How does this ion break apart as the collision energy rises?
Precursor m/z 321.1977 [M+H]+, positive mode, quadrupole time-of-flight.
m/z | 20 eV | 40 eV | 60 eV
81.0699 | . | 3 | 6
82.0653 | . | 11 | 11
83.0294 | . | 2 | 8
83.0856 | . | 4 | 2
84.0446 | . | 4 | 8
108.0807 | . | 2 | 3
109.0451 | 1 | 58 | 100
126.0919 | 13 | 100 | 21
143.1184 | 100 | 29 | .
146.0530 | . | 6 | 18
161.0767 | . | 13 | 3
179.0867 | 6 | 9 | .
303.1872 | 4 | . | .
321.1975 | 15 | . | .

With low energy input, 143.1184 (C7H15N2O+) is the prominent product ion; with high energy input, 109.0451 (C7H6F+) is.
FRAGMENTS	161.0767 C11H10F+, 146.0530 C10H7F+, 143.1184 C7H15N2O+, 126.0919 C7H12NO+, 109.0451 C7H6F+, 82.0653 C5H8N+
FORMULA	C18H25FN2O2
SMILES	CC(CC(=O)NCC1CC(=O)NC(C)C1)Cc1cccc(F)c1
